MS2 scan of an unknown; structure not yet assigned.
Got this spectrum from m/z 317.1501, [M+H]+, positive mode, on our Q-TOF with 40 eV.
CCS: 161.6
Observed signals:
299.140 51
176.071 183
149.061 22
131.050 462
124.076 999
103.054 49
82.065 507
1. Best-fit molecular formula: C17H20N2O4
2. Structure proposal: Cc1noc(C)c1C(C)NC(=O)CCc1ccc(C(=O)O)cc1
